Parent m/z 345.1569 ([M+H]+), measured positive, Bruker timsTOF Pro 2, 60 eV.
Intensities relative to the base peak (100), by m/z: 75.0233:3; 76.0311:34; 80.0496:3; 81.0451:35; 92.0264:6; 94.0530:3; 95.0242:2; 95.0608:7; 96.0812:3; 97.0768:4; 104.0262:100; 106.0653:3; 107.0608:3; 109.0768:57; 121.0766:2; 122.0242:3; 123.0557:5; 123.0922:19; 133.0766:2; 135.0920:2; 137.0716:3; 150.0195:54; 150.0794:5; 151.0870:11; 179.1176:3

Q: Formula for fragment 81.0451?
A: C4H5N2+
Q: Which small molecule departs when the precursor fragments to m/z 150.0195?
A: C10H17N3O
Q: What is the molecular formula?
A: C17H20N4O4
Q: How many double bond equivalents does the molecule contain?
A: 10
Q: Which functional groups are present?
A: amide, nitro, benzene ring, pyrazole
Q: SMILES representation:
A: CCn1cc(C2OCCCC2NC(=O)c2cccc([N+](=O)[O-])c2)cn1
